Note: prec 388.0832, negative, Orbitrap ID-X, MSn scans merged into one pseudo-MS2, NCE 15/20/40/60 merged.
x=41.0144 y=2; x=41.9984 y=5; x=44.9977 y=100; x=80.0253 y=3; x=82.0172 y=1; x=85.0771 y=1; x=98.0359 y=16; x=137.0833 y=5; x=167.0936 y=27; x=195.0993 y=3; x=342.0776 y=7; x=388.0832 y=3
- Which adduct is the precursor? [M+HCOO]-
- Assigned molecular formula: C15H19Cl2N3O2
- Parent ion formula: C16H20Cl2N3O4-
- Fragment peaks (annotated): 342.0776 C15H18Cl2N3O2-, 41.9984 CNO-
- Peaks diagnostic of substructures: 41.9984 = cyanate
- Proposed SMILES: CC(CN1CCCC1=O)NC(=O)NCc1cccc(Cl)c1Cl
